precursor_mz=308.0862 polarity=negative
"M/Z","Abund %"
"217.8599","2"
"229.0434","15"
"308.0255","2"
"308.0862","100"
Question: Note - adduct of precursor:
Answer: [M-H]-
Question: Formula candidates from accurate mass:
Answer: C17H15N3OS (-0.3 ppm), C7H19ClF2N5O2P (+0.6 ppm), C14H16FN3O2S (-4.0 ppm), C10H12FN9S (+4.6 ppm); 22 CHNOPSFCl formulas within 5 ppm
Question: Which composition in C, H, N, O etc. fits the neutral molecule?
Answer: C17H15N3OS
Question: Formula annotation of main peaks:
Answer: 229.0434 C12H9N2OS-
Question: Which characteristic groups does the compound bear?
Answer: amide; benzene ring; pyridine; thiazole
Question: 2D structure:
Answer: Cc1csc(-c2ccc(CNC(=O)c3cccnc3)cc2)n1
Question: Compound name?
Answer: N-{[4-(4-METHYL-1,3-THIAZOL-2-YL)PHENYL]METHYL}PYRIDINE-3-CARBOXAMIDE
Question: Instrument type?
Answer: Orbitrap ID-X
Question: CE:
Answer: NCE 20%
